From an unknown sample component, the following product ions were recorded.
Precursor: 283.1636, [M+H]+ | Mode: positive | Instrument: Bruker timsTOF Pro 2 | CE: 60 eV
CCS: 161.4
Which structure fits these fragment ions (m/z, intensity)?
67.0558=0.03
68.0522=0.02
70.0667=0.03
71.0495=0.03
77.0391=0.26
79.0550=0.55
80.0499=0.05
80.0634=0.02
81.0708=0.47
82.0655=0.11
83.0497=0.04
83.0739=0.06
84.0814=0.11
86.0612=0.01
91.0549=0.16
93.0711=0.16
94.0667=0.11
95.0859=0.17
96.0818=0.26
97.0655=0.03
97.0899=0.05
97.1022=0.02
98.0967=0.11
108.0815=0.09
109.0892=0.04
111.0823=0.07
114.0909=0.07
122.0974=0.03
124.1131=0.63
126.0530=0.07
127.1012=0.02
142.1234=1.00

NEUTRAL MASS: 282.1555
FORMULA: C12H21F3N2O2
SMILES: CN(CC(F)(F)F)C(=O)CN1CCCC(CCO)C1
